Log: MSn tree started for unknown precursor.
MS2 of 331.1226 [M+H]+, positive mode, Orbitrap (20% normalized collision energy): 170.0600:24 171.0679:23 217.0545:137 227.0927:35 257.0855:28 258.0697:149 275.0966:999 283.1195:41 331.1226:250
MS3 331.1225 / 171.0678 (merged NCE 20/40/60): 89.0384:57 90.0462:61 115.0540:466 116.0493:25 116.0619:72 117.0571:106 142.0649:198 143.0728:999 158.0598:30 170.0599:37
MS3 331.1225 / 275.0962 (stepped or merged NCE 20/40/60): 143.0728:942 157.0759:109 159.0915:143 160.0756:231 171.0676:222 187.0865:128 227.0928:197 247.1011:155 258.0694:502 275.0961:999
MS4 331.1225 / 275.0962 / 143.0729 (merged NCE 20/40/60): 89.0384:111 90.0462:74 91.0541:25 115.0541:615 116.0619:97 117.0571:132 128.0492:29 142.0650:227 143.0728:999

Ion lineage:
C16H19N4O2S+, minus C5H10N3OS gives C11H9NO+
C16H19N4O2S+, minus C3H4O gives C13H15N4OS+, minus C3H6N3OS gives C10H9N+
1. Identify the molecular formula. C16H18N4O2S
2. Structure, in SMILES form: CCC(=O)N1c2ccccc2-c2nnc(SC)nc2OC1CC
